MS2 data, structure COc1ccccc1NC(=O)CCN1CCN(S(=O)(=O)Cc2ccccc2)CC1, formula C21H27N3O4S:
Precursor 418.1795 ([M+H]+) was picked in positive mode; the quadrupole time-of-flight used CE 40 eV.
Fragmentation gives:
91.055|1.00 (C7H7+)
253.102|0.58
189.139|0.51 (C12H17N2+)
146.097|0.12
98.084|0.04 (C5H10N2+)
99.092|0.03 (C5H11N2+)
70.066|0.02 (C4H8N+)
97.077|0.02 (C5H9N2+)
